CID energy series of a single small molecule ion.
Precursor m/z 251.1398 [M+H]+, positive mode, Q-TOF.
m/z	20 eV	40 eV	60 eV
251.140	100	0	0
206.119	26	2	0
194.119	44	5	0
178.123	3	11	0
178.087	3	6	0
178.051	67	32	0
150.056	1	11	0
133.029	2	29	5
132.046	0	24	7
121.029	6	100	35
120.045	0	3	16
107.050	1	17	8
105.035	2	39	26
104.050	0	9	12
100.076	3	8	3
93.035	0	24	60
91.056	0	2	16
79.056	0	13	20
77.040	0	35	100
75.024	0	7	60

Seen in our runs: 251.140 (C13H19N2O3+) tops the low-energy scan, 77.040 (C6H5+) tops the high-energy scan.
Based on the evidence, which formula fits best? C13H18N2O3. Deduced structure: c1ccc(C(=O)N(CC)CC)cc1OCC(N)=O.
